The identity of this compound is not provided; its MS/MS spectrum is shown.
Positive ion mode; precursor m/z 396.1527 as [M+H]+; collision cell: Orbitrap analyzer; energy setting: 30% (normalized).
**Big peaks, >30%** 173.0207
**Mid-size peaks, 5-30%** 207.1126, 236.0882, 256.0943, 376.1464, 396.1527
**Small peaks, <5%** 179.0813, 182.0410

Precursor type [M+H]+; M(neutral) = 396.1527 - 1.0073 = 395.1454 Da.
Formula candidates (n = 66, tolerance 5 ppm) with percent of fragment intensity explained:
C13H22FN5O8 +0.5 ppm, 100%
C19H20F3N3O3 -0.6 ppm, 100%
C14H26FN5O3S2 -1.7 ppm, 100%
Coverage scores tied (C19H20F3N3O3, C13H22FN5O8); formula set to C19H20F3N3O3 (-0.6 ppm, RDBE 10).
Interpretation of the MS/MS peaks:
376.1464 C19H20F2N3O3+, loss of hydrogen fluoride (FH)
256.0943 C13H13F3NO+, loss of C6H8N2O2
236.0882 C13H12F2NO+, loss of C6H9FN2O2
207.1126 C11H15N2O2+, loss of C8H6F3NO
173.0207 C8H4F3O+, loss of C11H17N3O2
Substructure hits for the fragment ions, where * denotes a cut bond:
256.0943 *C1CCN(C(=O)c2ccccc2C(F)(F)F)CC1
207.1126 *CCC(CC*)N1CC(=O)N(C2CC2)C1=O
173.0207 *C(=O)c1ccccc1C(F)(F)F
Identification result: 3-cyclopropyl-1-{1-[2-(trifluoromethyl)benzoyl]piperidin-4-yl}imidazolidine-2,4-dione (C19H20F3N3O3) with SMILES O=C(c1ccccc1C(F)(F)F)N1CCC(N2CC(=O)N(C3CC3)C2=O)CC1.
